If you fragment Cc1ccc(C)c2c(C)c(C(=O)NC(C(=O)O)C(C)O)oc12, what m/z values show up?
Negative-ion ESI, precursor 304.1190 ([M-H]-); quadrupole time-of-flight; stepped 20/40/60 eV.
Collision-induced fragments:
**DOMINANT [above 30% of base peak]** 260.0927 / 216.1032 / 159.0818
**INTERMEDIATE [5-30%]** 304.1185 / 242.1186 / 242.0821 / 198.0924 / 171.0813 / 161.0971 / 157.0659
**MINOR [below 5%]** 144.0579 / 121.0657
CCS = 178.3
